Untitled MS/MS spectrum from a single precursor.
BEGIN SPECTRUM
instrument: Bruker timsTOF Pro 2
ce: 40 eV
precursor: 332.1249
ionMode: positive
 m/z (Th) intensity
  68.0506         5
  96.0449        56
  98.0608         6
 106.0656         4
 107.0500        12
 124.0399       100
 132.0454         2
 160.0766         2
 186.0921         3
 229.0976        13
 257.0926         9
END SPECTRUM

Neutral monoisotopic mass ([M+H]+): 332.1249 - 1.0073 = 331.1176 Da
57 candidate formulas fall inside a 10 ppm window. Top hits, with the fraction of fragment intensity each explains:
C16H17N3O5 +2.4 ppm, 100%
C11H18ClN7O3 +5.0 ppm, 100%
C14H14FN7O2 -5.1 ppm, 100%
C10H18N7O4P +5.5 ppm, 100%
C15H18N5O2P -6.6 ppm, 100%
Tied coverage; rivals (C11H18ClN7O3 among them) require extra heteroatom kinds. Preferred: C16H17N3O5, +2.4 ppm, RDBE 10.
Product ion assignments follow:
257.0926 C14H13N2O3+, loss of glycine (C2H5NO2)
229.0976 C13H13N2O2+, loss of C3H5NO3
124.0399 C6H6NO2+, loss of C10H12N2O3
106.0656 C7H8N+, loss of C9H10N2O5
98.0608 C5H8NO+, loss of C11H10N2O4
96.0449 C5H6NO+, loss of C11H12N2O4
68.0506 C4H6N+, loss of C12H12N2O5
Substructures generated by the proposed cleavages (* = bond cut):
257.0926 *C(=O)Cc1ccc(NC(=O)c2oc(C)nc2C)cc1
229.0976 *Cc1ccc(NC(=O)c2oc(C)nc2C)cc1
124.0399 *C(=O)c1oc(C)nc1C
106.0656 *Cc1ccc(N*)cc1
Correct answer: Cc1nc(C)c(C(=O)Nc2ccc(CC(=O)NCC(=O)O)cc2)o1 with formula C16H17N3O5
